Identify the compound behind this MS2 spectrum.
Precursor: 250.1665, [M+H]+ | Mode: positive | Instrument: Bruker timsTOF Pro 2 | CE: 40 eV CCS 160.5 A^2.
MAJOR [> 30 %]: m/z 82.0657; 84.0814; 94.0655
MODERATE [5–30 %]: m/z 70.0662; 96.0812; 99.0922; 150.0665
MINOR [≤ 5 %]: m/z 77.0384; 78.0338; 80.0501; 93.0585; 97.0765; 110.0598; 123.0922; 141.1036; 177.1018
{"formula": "C12H19N5O", "smiles": "NC1CCCN(C(=O)Cn2cc(C3CC3)nn2)C1"}
